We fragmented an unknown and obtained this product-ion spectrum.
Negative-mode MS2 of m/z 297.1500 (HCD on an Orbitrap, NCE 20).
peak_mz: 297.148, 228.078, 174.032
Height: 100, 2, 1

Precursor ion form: [M-H]-
Which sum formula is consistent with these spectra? C19H22O3
Resolved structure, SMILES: CC(C)=CCCC(C)=CCc1cc2ccc(=O)oc2cc1O
Compound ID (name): Ostruthin
Occurs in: Peucedanum ostruthium, Philotheca tomentella, Pamburus missionis, Luvunga scandens and 1 more
